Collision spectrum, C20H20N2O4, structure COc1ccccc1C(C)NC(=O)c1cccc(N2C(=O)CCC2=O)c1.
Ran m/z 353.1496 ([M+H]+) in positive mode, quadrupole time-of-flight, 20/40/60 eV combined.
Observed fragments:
mz,Abund,ion
135.0809,100,C9H11O+
105.0702,31,C8H9+
202.0504,16,C11H8NO3+
79.0542,10,C6H7+
103.0546,9,C8H7+
77.0386,8,C6H5+
219.0770,8,C11H11N2O3+
120.0557,5,C8H8O+
